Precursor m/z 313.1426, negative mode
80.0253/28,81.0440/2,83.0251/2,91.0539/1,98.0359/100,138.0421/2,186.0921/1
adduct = [M-H]-
formula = C15H18N6O2
rdbe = 10
smiles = O=C(Cn1cnnn1)NC(Cc1ccccc1)C(=O)NC1CC1
instrument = Bruker timsTOF Pro 2
collision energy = 40 eV
ccs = 174.2
